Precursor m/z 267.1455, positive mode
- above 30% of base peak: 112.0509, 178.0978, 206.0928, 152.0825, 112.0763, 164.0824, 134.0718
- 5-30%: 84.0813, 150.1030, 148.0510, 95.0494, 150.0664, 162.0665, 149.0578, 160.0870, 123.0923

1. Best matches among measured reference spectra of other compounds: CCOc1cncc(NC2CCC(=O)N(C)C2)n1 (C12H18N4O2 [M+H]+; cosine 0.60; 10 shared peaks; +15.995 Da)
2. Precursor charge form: [M+H]+
3. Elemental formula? C12H18N4O3
4. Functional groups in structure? lactam, alcohol
5. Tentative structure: CC1NC(=O)CCC1Nc1cncc(OCCO)n1
6. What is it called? 5-{[6-(2-hydroxyethoxy)pyrazin-2-yl]amino}-6-methylpiperidin-2-one
7. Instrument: Bruker timsTOF Pro 2
8. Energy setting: 40 eV
9. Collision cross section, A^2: 156.6
